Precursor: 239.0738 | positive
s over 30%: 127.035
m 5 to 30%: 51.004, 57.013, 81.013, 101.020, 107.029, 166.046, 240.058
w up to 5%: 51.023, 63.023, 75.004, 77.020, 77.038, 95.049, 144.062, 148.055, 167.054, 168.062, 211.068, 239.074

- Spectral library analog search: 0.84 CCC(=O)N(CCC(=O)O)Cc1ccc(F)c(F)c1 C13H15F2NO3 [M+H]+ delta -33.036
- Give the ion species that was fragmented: [M+H]+
- Assigned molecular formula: C10H8F2N4O
- Top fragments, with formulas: 127.035 C7H5F2+; 107.029 C7H4F+
- So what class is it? Carboxylic acid derivatives
- Structural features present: amide; benzene ring; aryl fluoride
- Proposed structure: NC(=O)c1cn(Cc2c(F)cccc2F)nn1
- Best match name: Rufinamide
- Which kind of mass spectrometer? Orbitrap ID-X, MSn scans merged into one pseudo-MS2
- CE: merged NCE 15/20/40/60
